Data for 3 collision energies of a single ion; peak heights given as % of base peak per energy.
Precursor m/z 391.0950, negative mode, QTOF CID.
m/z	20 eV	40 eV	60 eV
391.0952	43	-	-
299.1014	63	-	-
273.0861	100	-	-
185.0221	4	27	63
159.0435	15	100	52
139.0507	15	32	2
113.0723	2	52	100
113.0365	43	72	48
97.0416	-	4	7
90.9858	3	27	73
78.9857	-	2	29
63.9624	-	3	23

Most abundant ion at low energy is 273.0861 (C12H12F3N2O2-); at high energy it is 113.0723 (C5H9N2O-).
Question: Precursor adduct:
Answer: [M-H]-
Question: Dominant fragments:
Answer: 299.1014 C14H14F3N2O2-; 273.0861 C12H12F3N2O2-; 185.0221 C9H4F3O-; 159.0435 C8H6F3-; 139.0507 C6H7N2O2-; 113.0723 C5H9N2O-; 90.9858 C2H3O2S-; 78.9857 CH3O2S-
Question: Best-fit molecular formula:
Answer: C16H19F3N2O4S
Question: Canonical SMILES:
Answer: CC(NC(=O)Cc1ccc(C(F)(F)F)cc1)C(=O)N1CCS(=O)(=O)CC1
Question: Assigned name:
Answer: N-[1-(1,1-dioxo-1lambda6-thiomorpholin-4-yl)-1-oxopropan-2-yl]-2-[4-(trifluoromethyl)phenyl]acetamide
